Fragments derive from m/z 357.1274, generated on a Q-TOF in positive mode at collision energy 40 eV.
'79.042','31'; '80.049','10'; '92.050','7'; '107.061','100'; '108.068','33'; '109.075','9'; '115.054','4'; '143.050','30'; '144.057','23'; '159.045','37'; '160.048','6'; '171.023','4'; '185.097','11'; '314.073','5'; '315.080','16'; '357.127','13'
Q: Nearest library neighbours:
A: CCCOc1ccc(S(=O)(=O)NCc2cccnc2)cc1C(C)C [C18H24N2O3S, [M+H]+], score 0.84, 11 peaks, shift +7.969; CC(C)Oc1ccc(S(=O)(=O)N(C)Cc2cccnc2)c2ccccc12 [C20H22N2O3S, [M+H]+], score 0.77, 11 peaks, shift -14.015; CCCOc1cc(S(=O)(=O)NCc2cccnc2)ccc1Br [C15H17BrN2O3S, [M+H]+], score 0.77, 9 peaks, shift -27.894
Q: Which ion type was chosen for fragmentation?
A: [M+H]+
Q: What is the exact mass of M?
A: 356.1195
Q: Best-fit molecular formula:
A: C19H20N2O3S
Q: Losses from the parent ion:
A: C3H6 (propene) to 315.080
Q: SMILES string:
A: CCCOc1ccc(S(=O)(=O)NCc2cccnc2)c2ccccc12
